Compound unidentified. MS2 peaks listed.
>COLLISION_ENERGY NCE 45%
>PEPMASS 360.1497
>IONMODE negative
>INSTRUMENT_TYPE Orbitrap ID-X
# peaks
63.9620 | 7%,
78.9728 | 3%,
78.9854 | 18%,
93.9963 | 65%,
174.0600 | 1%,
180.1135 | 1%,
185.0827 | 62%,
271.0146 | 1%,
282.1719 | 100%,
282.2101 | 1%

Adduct [M-H]- -> M = 360.1497 + 1.0073 = 361.1570 Da
31 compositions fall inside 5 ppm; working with C17H23N5O2S (-0.7 ppm; RDBE 9).
Key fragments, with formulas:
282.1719 C16H20N5-, loss of CH2O2S
185.0827 C10H9N4-, loss of C7H13NO2S
93.9963 CH4NO2S-, loss of C16H18N4
78.9854 CH3O2S-, loss of C16H19N5
78.9728 HNO2S-, loss of C17H21N4
63.9620 O2S-, loss of C17H22N5
Assign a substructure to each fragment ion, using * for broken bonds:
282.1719 *NCC1CCCC1Nc1cc(-c2ccccn2)nc(C)n1
185.0827 *Nc1cc(-c2ccccn2)nc(C)n1
93.9963 *NS(C)(=O)=O
78.9854 *S(C)(=O)=O
Best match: Cc1nc(NC2CCCC2CNS(C)(=O)=O)cc(-c2ccccn2)n1 [C17H23N5O2S]
